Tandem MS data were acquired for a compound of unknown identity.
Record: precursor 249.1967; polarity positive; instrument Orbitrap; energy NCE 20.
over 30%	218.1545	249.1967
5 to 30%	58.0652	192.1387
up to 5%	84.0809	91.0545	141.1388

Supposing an [M+H]+ ion, M works out to 249.1967 - 1.0073 = 248.1894 Da.
Within 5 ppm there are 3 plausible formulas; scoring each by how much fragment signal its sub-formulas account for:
C15H24N2O +2.3 ppm, 100%
C12H25FN2O2 -2.3 ppm, 88%
C13H29O2P -4.4 ppm, 0%
The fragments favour C15H24N2O (+2.3 ppm; RDBE 5).
Going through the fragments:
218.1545 C14H20NO+, loss of methylamine (CH5N)
192.1387 C12H18NO+, loss of C3H7N
91.0545 C7H7+, loss of C8H18N2O; benzyl/tropylium
84.0809 C5H10N+, loss of C10H15NO; tetrahydropyridinium (piperidine type)
58.0652 C3H8N+, loss of C12H17NO
Substructures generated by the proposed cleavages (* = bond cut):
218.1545 *CCN1CCC(OCc2ccccc2)CC1
192.1387 *N1CCC(OCc2ccccc2)CC1
91.0545 *Cc1ccccc1
84.0809 *C1CCN(*)CC1
Everything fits CNCCN1CCC(OCc2ccccc2)CC1, a C15H24N2O molecule.
